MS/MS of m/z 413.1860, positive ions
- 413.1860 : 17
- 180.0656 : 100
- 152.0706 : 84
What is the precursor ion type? [M+H]+
Formulas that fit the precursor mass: C18H28N4O5S (+1.7 ppm), C21H27F3N2OS (-2.2 ppm), C16H33N2O6PS (-2.4 ppm), C20H25N6O2P (+2.6 ppm), C16H30F5O4P (-3.6 ppm); 66 CHNOPSFCl formulas within 5 ppm
Molecular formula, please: C18H28N4O5S
Annotated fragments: 180.0656 C9H10NO3+; 152.0706 C8H10NO2+
Rings/DBs: 7
Q: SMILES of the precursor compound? Cc1cc(=O)c(OCC(=O)N2CCCN(S(=O)(=O)N3CCCC3)CC2)cn1C
Instrument: Orbitrap ID-X
Which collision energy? merged NCE 15/20/30/60
